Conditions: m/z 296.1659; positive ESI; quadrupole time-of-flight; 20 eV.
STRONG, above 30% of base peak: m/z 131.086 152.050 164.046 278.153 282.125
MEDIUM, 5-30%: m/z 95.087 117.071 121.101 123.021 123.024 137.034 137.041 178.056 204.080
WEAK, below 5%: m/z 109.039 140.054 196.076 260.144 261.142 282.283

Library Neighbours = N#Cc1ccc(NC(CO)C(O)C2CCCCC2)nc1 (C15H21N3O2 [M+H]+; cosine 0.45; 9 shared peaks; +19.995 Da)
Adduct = [M+H]+
Formula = C16H22FNO3
Neutral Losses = H2O (water) to 278.153, H4O2 (two waters) to 260.144
Smiles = OC1(C(C)(C)CNC(=O)c2cccc(F)c2)CCOCC1
